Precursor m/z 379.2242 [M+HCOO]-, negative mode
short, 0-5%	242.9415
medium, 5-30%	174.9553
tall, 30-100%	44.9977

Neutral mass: 334.2256. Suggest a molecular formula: C19H30N2O3. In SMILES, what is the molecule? CCCCOc1ccc(CNC(=O)NC2CCCCC2)cc1OC. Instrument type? Orbitrap ID-X. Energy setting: 20% (normalized).
